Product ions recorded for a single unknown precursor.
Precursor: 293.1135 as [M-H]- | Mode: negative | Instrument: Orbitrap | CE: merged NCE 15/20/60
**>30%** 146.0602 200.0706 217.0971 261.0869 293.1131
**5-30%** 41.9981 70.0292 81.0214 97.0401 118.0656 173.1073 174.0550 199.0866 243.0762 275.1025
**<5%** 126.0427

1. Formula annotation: C14H18N2O5
2. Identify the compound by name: aspartame
3. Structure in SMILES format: N(C(=O)C(N)CC(=O)O)C(Cc1ccccc1)C(=O)OC
